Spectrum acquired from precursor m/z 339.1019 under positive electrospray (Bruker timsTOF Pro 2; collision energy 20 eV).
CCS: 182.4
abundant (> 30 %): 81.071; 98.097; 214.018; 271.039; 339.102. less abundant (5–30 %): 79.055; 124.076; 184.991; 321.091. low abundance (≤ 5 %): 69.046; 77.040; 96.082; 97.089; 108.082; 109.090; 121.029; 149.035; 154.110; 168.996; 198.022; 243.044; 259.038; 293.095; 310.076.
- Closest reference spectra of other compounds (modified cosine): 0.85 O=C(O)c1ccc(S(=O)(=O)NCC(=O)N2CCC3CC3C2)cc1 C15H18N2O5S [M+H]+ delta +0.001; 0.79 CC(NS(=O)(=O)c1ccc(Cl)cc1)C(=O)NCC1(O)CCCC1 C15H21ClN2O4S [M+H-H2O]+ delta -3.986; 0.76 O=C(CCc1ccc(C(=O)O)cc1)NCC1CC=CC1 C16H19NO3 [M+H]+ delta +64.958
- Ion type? [M+H]+
- Formulas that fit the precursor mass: C15H18N2O5S (+2.9 ppm), C10H16F2N6O3S (-7.8 ppm), C10H22ClF2N2O4P (-8.1 ppm); 94 CHNOPSFCl formulas within 10 ppm
- Formula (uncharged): C15H18N2O5S
- If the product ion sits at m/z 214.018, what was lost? C7H11NO
- What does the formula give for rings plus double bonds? 8
- Propose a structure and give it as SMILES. CC1=CCCN(C(=O)CNS(=O)(=O)c2ccc(C(=O)O)cc2)C1
